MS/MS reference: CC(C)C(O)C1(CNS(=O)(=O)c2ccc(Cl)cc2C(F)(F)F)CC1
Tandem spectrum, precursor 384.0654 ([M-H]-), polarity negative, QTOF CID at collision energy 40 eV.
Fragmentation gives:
[174.9621,9]
[178.9880,53]
[193.9993,100]
[194.9835,15]
[208.0342,14]
[242.0054,13]
[257.9614,21]
[384.0659,14]
